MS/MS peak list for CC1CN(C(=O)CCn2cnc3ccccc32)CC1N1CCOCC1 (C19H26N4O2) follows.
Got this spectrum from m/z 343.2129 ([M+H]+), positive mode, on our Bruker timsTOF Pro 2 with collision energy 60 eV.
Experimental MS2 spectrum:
BIG PEAKS: 183.113 [C9H15N2O2+]	155.082 [C7H11N2O2+]	112.077 [C6H10NO+]	100.076 [C5H10NO+] | MID-SIZE PEAKS: 154.123 [C9H16NO+]	145.041	119.061 [C7H7N2+]	111.056	98.061 [C5H8NO+]	84.081 [C5H10N+]	83.061	82.066 [C5H8N+]
CCS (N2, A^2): 189.8
